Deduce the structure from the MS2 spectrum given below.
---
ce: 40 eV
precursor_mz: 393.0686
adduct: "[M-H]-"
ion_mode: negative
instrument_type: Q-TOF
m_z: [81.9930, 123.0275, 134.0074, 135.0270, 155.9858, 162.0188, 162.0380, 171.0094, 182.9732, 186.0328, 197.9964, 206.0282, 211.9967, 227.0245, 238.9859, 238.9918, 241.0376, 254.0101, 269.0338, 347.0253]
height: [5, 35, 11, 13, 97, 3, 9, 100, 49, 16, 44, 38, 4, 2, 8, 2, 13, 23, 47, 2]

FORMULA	C18H19ClN2O4S
SMILES	COc1cc(NC(=O)CNC(=O)c2cc3c(s2)CCC3)c(OC)cc1Cl
